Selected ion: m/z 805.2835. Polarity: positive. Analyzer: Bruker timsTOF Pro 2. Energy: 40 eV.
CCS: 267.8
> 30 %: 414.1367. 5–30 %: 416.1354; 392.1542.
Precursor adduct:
[2M+Na]+
Proposed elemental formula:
C21H21N5OS
Exercise: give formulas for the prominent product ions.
414.1367 C21H21N5NaOS+
